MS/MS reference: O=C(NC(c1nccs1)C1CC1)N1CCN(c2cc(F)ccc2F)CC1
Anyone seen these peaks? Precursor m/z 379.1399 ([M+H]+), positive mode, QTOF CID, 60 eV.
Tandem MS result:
94.0653: 40 / 98.0062: 176 C4H4NS+ / 99.0139: 42 C4H5NS+ / 104.0494: 24 C7H6N+ / 105.0576: 83 / 109.0450: 35 C7H6F+ / 111.0263: 41 / 123.0139: 934 / 136.0219: 737 C7H6NS+ / 138.0377: 1000 C7H8NS+ / 140.0312: 27 C7H4F2N+ / 156.0624: 269 C8H8F2N+ / 183.0739: 23 C9H9F2N2+ / 199.1041: 33 C10H13F2N2+
CCS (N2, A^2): 191.5
